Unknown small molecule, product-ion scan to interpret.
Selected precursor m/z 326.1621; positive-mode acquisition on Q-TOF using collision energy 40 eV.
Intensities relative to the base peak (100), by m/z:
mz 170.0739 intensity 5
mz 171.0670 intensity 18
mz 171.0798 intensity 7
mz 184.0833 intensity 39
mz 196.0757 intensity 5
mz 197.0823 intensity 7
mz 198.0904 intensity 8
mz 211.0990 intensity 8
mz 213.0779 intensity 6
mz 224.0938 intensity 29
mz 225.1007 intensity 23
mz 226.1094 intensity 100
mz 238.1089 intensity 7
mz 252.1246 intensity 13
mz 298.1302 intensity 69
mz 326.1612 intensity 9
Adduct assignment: [M+H]+
Best-fit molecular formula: C17H19N5O2
Predicted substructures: ester, aniline nitrogen, benzene ring, pyrimidine
Enter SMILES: n1cnn2c(N(C)C(C)C(=O)OCC)cc(-c3ccccc3)nc12
Library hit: ethyl 2-[methyl({5-phenyl-[1,2,4]triazolo[1,5-a]pyrimidin-7-yl})amino]propanoate
